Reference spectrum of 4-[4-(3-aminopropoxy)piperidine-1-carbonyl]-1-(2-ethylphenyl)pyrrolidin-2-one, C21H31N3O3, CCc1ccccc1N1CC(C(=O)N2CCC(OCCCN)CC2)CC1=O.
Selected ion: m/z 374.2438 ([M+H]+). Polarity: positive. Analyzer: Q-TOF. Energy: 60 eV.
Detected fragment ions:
84.081 14 C5H10N+
112.039 6 C5H6NO2+
118.066 21 C8H8N+
119.073 100 C8H9N+
132.081 5 C9H10N+
134.097 68 C9H12N+
140.071 5 C7H10NO2+
170.097 5 C12H12N+
